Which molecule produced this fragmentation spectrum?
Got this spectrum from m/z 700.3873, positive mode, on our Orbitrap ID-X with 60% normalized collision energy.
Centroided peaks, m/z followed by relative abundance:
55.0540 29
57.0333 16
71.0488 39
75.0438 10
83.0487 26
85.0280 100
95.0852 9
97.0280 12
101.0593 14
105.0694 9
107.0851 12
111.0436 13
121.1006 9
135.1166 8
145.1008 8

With [M+NH4]+ as the ion type, we get M = 700.3873 - 18.0338 = 682.3535.
A 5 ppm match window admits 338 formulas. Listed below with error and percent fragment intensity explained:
C41H51N2O5P -0.1 ppm, 100%
C37H56F2O5S2 -0.4 ppm, 100%
C42H51ClN2O4 -0.4 ppm, 100%
C31H50N6O11 -0.4 ppm, 100%
C35H54O13 -4.3 ppm, 100%
Equal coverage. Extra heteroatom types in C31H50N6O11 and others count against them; C35H54O13 stands (-4.3 ppm, RDBE 9).
Assigned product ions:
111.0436 C6H7O2+, loss of C29H51NO11
107.0851 C8H11+, loss of C27H47NO13
101.0593 C5H9O2+, loss of C30H49NO11
97.0280 C5H5O2+, loss of C30H53NO11
85.0280 C4H5O2+, loss of C31H53NO11
83.0487 C5H7O+, loss of C30H51NO12
71.0488 C4H7O+, loss of C31H51NO12
57.0333 C3H5O+, loss of C32H53NO12
55.0540 C4H7+, loss of C31H51NO13
Substructure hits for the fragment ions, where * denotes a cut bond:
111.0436 *CC(*)C1=CC(=O)OC1
97.0280 *C(*)C1=CC(=O)OC1
85.0280 *C1=CC(=O)OC1
57.0333 *C(C)C(*)O
Biosynthetic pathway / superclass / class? Terpenoids / Steroids / Cardenolides
Where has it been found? Digitalis lanata
The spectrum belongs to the C35H54O13 compound CC1OC(OC2CCC3(C)C(CCC4C3CCC3(C)C(C5=CC(=O)OC5)CCC43O)C2)C(OC2OC(CO)C(O)C(O)C2O)C(O)C1O.
